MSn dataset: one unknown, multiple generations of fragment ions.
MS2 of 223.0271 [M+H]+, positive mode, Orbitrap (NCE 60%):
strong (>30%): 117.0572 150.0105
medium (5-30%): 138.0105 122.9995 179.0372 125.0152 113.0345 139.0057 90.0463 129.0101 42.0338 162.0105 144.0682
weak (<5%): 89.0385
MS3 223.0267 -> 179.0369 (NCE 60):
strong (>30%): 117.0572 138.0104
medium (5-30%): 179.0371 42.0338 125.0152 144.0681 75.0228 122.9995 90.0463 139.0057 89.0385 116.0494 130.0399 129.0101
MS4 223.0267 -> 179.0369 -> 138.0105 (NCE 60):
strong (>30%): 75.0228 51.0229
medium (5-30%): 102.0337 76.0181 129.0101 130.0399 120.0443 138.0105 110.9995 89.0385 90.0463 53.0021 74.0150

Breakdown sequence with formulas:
C10H8ClN2O2+ -(CO2)-> C9H8ClN2+ -(C2H3N)-> C7H5ClN+
Based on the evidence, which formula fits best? C10H7ClN2O2
Common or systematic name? 1-(2-Chlorophenyl)-1H-imidazole-5-carboxylic acid
What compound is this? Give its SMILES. O=C(O)c1cncn1-c1ccccc1Cl
